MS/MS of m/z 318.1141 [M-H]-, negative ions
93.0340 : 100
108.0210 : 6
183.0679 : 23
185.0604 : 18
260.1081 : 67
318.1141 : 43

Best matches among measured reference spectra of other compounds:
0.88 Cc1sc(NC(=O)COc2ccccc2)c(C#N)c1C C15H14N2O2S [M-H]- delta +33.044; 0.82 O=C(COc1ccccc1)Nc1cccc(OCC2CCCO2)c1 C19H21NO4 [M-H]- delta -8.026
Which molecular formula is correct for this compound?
C20H17NO3
Structure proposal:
O=C(COc1ccccc1)Nc1ccc(Oc2ccccc2)cc1
Which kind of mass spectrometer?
Orbitrap ID-X
CE:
NCE 20/30/60 merged
